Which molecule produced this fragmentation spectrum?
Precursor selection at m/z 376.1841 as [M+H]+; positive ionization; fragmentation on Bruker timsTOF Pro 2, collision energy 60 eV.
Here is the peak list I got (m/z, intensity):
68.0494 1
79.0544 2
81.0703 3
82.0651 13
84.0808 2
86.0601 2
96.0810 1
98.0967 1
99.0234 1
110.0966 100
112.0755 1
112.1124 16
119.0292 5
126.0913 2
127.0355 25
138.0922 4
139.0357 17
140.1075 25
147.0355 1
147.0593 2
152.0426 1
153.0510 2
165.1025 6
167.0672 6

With [M+H]+ as the ion type, we get M = 376.1841 - 1.0073 = 375.1768.
Formula: C20H23F2N3O2, +2.6 ppm, RDBE 10 (one of 71 candidates at 10 ppm).
Candidate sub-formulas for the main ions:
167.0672 C10H9F2+, loss of C10H15N3O2
140.1075 C8H14NO+, loss of C12H10F2N2O
139.0357 C8H5F2+, loss of C12H19N3O2
127.0355 C7H5F2+, loss of C13H19N3O2
119.0292 C8H4F+, loss of C12H20FN3O2
112.1124 C7H14N+, loss of C13H10F2N2O2
110.0966 C7H12N+, loss of C13H12F2N2O2
82.0651 C5H8N+, loss of C15H16F2N2O2
81.0703 C6H9+, loss of C14H15F2N3O2
Cleavage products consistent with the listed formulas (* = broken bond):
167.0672 *C1(c2ccc(F)cc2F)CCC1
140.1075 *C1CN2CCCCC2CO1
112.1124 *CC1CCCCN1C*
110.0966 *CC1CCCCN1C*
The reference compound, Fc1ccc(C2(c3nc(C4CN5CCCCC5CO4)no3)CCC2)c(F)c1, has the formula C20H23F2N3O2.
